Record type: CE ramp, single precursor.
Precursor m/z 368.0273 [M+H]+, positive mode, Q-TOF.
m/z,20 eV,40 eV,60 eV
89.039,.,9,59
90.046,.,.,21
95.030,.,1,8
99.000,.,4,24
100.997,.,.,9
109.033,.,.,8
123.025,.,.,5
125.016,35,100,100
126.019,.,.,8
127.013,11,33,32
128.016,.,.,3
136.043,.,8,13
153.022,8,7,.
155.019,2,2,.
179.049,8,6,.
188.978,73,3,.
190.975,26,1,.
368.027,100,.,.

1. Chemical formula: C15H11ClFN3O3S
2. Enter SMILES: Cc1ccc(S(=O)(=O)Nc2nnc(-c3ccc(F)cc3)o2)cc1Cl
3. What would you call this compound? 3-chloro-N-[5-(4-fluorophenyl)-1,3,4-oxadiazol-2-yl]-4-methylbenzene-1-sulfonamide
